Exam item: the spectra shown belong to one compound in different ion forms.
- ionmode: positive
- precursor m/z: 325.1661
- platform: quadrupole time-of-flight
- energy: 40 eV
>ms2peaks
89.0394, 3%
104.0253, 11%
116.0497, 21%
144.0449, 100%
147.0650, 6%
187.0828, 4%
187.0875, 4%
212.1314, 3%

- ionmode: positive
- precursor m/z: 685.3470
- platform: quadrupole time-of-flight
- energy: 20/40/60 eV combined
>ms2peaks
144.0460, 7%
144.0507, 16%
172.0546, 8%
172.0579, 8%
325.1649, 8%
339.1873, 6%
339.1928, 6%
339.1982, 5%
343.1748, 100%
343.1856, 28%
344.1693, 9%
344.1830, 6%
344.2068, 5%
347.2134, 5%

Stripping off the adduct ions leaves 342.1694 from 325.1661 as [M+H-H2O]+; 342.1699 from 685.3470 as [2M+H]+.
{"formula": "C18H22N4O3", "fragments": "from the [2M+H]+ precursor, 343.1748 C18H23N4O3+, 144.0460 C9H6NO+", "smiles": "O=C(c1ccc(-n2ccnn2)cc1)N1CCOCC1C1CCCC1O"}
